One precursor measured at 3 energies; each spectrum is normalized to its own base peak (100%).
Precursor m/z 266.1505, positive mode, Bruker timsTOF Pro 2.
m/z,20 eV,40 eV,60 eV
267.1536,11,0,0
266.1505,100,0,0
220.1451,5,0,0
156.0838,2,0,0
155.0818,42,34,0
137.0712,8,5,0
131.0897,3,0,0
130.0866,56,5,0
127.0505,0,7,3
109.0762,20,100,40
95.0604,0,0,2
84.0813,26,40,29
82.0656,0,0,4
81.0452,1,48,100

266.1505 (C13H20N3O3+) is most intense at low collision energy but is overtaken by 81.0452 (C4H5N2+) at high collision energy.
adduct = [M+H]+
fragments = 130.0866 C6H12NO2+; 109.0762 C6H9N2+; 84.0813 C5H10N+; 81.0452 C4H5N2+
formula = C13H19N3O3
name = (2R)-1-[2-(1-ethyl-1H-pyrazol-4-yl)acetyl]piperidine-2-carboxylic acid
smiles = CCn1cc(CC(=O)N2CCCCC2C(=O)O)cn1
